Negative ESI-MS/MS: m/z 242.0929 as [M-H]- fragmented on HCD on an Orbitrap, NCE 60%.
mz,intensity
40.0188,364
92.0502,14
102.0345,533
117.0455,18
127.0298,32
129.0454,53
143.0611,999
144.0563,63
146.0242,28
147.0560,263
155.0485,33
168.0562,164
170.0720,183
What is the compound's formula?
C13H13N3O2
What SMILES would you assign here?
O=C(O)C1CCCN1c1ncnc2ccccc12
